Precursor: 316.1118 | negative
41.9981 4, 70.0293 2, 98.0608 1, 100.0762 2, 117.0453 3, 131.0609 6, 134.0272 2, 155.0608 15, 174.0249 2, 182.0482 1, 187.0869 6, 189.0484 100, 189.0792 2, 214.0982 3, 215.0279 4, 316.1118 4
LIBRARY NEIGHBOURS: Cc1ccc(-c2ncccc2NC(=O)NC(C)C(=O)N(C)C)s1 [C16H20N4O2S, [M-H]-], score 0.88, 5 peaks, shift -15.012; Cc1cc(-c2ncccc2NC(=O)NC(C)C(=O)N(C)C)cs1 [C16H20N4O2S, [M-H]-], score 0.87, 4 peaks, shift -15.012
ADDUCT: [M-H]-
FORMULA: C16H19N3O2S
DIAGNOSTIC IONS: 41.9981 = cyanate
SMILES: Cc1ccc(-c2ncccc2NC(=O)N2CCCC2CO)s1
INSTRUMENT: Orbitrap ID-X
COLLISION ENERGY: stepped or merged NCE 20/30/60
